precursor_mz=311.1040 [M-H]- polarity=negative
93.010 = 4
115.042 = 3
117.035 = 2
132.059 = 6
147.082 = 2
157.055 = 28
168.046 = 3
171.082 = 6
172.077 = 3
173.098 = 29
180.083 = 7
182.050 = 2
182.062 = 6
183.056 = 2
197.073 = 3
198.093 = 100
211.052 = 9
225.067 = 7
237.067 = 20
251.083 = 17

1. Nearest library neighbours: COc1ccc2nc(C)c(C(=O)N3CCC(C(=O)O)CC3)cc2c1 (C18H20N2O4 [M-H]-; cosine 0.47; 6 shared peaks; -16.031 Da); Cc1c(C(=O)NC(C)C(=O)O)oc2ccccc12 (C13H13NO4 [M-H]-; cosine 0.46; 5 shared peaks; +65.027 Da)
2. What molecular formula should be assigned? C17H16N2O4
3. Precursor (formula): C17H15N2O4-
4. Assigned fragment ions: 251.083 C15H11N2O2-; 237.067 C14H9N2O2-; 225.067 C13H9N2O2-; 211.052 C12H7N2O2-; 173.098 C12H13O-; 171.082 C12H11O-; 132.059 C9H8O-; 93.010 C4HN2O-
5. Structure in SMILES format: CC1(C)Cc2cc(C=Cc3ncc(C(=O)O)c(=O)[nH]3)ccc2O1
6. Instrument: Bruker timsTOF Pro 2
7. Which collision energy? 60 eV
8. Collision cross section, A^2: 184.9
